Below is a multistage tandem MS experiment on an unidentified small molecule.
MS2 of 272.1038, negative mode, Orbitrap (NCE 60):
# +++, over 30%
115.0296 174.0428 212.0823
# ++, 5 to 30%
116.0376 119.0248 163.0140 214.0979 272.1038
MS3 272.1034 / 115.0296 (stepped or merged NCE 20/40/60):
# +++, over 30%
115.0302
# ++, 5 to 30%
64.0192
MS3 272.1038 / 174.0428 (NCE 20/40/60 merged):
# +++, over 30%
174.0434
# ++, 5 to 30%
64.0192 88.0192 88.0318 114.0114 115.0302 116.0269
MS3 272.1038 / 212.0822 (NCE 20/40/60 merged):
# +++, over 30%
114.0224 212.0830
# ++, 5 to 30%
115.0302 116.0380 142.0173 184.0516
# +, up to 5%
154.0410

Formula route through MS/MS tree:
C14H14N3O3-, minus C7H11NO3 gives C7H3N2-
C14H14N3O3-, minus C5H8NO gives C9H6N2O2-
C14H14N3O3-, minus C2H4O2 gives C12H10N3O-
Q: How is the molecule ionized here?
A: [M-H]-
Q: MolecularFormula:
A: C14H15N3O3
Q: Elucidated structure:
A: COC(=O)c1n[nH]c2ccc(C(=O)N3CCCC3)cc12
